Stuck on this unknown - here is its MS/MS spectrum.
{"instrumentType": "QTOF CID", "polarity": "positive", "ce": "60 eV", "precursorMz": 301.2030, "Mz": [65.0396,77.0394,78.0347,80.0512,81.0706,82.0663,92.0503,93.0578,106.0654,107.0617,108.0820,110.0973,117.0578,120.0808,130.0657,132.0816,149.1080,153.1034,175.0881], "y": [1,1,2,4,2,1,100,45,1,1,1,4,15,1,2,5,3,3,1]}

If [M+H]+ is correct, the neutral compound is 301.2030 - 1.0073 = 300.1957 Da.
11 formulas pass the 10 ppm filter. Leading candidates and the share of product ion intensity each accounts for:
C14H25FN4O2 -1.4 ppm, 96%
C17H24N4O +2.4 ppm, 98%
C15H29N2O2P -3.1 ppm, 94%
C10H21FN10 +7.5 ppm, 95%
Formula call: C17H24N4O | +2.4 ppm | RDBE 8
Which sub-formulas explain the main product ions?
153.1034 C8H13N2O+, loss of C9H12N2
132.0816 C9H10N+, loss of C8H15N3O
117.0578 C8H7N+, loss of C9H18N3O
110.0973 C7H12N+, loss of C10H13N3O
93.0578 C6H7N+, loss of C11H18N3O
92.0503 C6H6N+, loss of C11H19N3O
80.0512 C5H6N+, loss of C12H19N3O
Solution: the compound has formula C17H24N4O and SMILES O=C(NC1CC12CCNCC2)N(Cc1ccccn1)C1CC1.
Other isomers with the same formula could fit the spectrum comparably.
